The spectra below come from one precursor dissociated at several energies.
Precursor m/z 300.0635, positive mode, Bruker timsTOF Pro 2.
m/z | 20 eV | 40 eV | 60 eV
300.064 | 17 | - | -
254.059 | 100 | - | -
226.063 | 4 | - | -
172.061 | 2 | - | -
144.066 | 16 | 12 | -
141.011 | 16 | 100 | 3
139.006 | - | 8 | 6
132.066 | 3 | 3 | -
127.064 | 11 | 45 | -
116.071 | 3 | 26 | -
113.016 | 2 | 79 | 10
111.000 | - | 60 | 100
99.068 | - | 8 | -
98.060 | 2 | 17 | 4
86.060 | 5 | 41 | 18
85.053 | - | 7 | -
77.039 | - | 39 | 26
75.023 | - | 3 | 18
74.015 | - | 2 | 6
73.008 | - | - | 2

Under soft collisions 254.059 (C12H13ClNO3+) leads; under hard collisions 111.000 (C6H4Cl+) leads.
ADDUCT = [M+H]+
FORMULA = C13H14ClNO5
SMILES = O=C(O)C1COCCN1C(=O)COc1ccccc1Cl
